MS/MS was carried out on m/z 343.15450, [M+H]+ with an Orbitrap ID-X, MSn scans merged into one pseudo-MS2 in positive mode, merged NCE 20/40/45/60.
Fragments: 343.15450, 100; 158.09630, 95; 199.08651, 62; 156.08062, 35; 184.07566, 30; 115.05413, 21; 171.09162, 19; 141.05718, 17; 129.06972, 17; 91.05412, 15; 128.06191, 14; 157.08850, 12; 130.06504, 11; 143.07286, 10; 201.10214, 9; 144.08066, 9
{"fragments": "199.08651 C12H11N2O+, 184.07566 C12H10NO+, 171.09162 C11H11N2+, 158.09630 C11H12N+, 156.08062 C11H10N+", "diagnostic_ions": "130.06504 = indolylmethyl (quinolinium)", "formula": "C21H18N4O", "rdbe": "15", "smiles": "Cc1ccc2nc(C)c(C(=O)NN=Cc3c[nH]c4ccccc34)cc2c1"}
